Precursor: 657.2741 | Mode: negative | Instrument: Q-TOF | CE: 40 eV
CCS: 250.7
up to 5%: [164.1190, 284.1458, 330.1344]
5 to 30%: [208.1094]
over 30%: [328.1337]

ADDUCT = [2M-H]-
NEUTRAL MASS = 329.1409
FORMULA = C14H23N3O4S
GROUPS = carboxylic acid; sulfonamide; piperidine; imidazole
SMILES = Cc1nc(C2CCCN(S(=O)(=O)CC(C)C)C2)[nH]c1C(=O)O
NAME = 4-methyl-2-[1-(2-methylpropanesulfonyl)piperidin-3-yl]-1H-imidazole-5-carboxylic acid
